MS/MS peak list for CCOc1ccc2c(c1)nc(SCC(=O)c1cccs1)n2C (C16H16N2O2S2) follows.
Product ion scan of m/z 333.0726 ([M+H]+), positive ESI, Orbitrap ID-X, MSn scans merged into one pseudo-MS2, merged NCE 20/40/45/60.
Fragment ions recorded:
65.038|0.21
135.055|0.28
147.055|0.97
151.032|0.27
179.027|0.77
180.035|0.89
208.067|1.00
333.072|0.21
